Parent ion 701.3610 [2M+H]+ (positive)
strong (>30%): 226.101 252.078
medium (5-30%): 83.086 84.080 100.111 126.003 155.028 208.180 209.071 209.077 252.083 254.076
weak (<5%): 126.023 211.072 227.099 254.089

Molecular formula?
C17H26N4O2S
Formula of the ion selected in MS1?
C34H53N8O4S2+
Any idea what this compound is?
1-cyclohexyl-3-[1-(2-methyl-1,3-thiazole-4-carbonyl)piperidin-4-yl]urea
Candidate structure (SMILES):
Cc1nc(C(=O)N2CCC(NC(=O)NC3CCCCC3)CC2)cs1
MS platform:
Bruker timsTOF Pro 2
Which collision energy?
60 eV
Collision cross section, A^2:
267.6
